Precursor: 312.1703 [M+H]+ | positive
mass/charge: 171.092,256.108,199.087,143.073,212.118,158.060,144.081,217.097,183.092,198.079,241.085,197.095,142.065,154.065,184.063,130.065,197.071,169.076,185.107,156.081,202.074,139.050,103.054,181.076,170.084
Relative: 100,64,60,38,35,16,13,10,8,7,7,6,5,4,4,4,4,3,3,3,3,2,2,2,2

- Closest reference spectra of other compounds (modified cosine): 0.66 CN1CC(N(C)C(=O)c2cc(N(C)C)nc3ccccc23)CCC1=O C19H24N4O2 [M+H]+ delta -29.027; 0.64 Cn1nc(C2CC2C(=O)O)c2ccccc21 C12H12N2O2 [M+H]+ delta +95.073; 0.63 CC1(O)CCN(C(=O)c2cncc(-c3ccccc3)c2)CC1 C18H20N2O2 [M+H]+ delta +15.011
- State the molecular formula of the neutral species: C18H21N3O2
- Fragment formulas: 256.108 C14H14N3O2+, 241.085 C13H11N3O2+, 217.097 C12H13N2O2+, 212.118 C13H14N3+, 197.095 C12H11N3+
- Resolved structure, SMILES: CC(C)(C)n1cc2c(c1-c1ccccc1)c(=O)n(C)c(=O)n2C
- Which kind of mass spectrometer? Orbitrap ID-X
- CE: 60% (normalized)
